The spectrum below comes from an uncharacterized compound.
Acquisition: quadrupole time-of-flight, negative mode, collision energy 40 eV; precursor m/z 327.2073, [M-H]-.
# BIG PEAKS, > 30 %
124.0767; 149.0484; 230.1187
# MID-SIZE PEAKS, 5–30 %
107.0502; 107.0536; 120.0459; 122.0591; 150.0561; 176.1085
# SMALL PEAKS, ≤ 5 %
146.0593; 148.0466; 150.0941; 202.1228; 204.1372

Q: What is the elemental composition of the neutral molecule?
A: C20H28N2O2
Q: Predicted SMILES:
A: O=C(NC1C=CCCC1)C1CC=CCC1C(=O)NC1C=CCCC1
